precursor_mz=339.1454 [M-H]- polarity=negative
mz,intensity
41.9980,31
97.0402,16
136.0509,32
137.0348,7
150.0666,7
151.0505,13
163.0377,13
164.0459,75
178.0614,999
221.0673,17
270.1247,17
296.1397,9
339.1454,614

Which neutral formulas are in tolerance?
C11H17FN10O2 (+2.0 ppm), C18H20N4O3 (-2.5 ppm), C11H25FN6OS2 (+3.4 ppm); 27 CHNOPSFCl formulas within 5 ppm
Proposed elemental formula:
C18H20N4O3
Which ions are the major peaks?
178.0614 C8H8N3O2-; 164.0459 C7H6N3O2-; 136.0509 C6H6N3O-; 41.9980 CNO-
Common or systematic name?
2-{3,6-DIMETHYL-4-OXO-4H,5H-[1,2]OXAZOLO[5,4-D]PYRIMIDIN-5-YL}-N-[2-(4-METHYLPHENYL)ETHYL]ACETAMIDE
SMILES:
Cc1ccc(CCNC(=O)Cn2c(C)nc3onc(C)c3c2=O)cc1
MS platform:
Orbitrap ID-X
Collision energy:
20% (normalized)
